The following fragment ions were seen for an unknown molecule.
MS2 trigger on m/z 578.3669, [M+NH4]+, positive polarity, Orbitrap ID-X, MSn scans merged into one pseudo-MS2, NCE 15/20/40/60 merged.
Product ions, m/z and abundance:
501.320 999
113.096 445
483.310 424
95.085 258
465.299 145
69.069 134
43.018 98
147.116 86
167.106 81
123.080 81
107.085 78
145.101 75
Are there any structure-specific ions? 69.069 = prenyl cation. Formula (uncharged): C32H48O8. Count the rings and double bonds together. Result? 9. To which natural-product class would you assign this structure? Terpenoids > Triterpenoids. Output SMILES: CC(=O)OC(C)(C)CCC(=O)C(C)(O)C1C(O)CC2(C)C3CC=C4C(CC(O)C(=O)C4(C)C)C3(C)C(=O)CC12C. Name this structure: Dihydrocucurbitacin b. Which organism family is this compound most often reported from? Cucurbitaceae.
